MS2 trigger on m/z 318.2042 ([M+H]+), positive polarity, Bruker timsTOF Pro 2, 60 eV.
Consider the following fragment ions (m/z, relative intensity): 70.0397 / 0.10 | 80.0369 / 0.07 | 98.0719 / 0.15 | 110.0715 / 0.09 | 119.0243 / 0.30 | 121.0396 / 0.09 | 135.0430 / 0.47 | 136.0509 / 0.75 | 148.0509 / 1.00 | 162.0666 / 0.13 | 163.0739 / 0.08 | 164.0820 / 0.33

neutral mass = 317.1964
precursor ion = C15H24N7O+
fragments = 164.0820 C8H10N3O+, 148.0509 C7H6N3O+, 136.0509 C6H6N3O+, 119.0243 C6H3N2O+, 98.0719 C4H8N3+
formula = C15H23N7O
rdbe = 8
groups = aniline nitrogen, urea, pyridine
smiles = CCN(CC)c1ccc(NC(=O)NCc2nncn2CC)cn1
